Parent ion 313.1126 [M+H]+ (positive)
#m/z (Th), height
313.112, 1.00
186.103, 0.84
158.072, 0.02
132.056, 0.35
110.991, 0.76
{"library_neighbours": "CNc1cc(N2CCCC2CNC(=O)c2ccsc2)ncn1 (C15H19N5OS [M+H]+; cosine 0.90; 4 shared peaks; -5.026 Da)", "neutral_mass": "312.1045", "candidate_formulas": "C13H17FN4O2S (-1.0 ppm), C16H16N4OS (+2.7 ppm), C13H14F2N4O3 (+6.2 ppm); 50 CHNOPSFCl formulas within 10 ppm", "formula": "C16H16N4OS", "fragments": "186.103 C11H12N3+; 132.056 C7H6N3+; 110.991 C5H3OS+", "rdbe": "11", "groups": "amide, nitrile, pyridine, piperidine, thiophene", "smiles": "N#Cc1ccc(N2CCC(NC(=O)c3cccs3)CC2)nc1", "instrument": "Bruker timsTOF Pro 2", "collision_energy": "20 eV", "ccs": "176.4"}
